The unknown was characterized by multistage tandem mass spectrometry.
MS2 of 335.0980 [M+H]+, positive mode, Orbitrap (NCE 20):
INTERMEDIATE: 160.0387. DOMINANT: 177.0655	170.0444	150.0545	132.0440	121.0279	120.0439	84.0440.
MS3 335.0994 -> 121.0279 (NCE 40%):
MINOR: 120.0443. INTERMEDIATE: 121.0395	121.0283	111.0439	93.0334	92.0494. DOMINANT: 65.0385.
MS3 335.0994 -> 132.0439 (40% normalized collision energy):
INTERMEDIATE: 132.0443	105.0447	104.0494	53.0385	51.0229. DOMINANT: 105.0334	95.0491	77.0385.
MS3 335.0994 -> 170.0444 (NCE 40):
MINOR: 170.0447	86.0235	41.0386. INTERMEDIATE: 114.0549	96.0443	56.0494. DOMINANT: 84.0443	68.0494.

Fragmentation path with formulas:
C14H15N4O6+ -(C7H7N3O2)-> C7H8NO4+
Q: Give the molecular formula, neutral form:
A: C14H14N4O6
Q: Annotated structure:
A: O=C(O)CCC(NC(=O)Cn1nnc2ccccc2c1=O)C(=O)O
